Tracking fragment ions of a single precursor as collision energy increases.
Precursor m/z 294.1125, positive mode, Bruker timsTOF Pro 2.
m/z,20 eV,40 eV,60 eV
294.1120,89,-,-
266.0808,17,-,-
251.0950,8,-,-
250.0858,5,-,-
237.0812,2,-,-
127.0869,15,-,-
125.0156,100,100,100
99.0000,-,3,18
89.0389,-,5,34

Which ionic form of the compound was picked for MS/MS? [M+H]+. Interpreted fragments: 266.0808 C11H13ClN5O+, 125.0156 C7H6Cl+, 89.0389 C7H5+. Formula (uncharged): C13H16ClN5O. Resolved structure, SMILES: Clc1cccc(Cn2nnnc2N2CCCOCC2)c1.
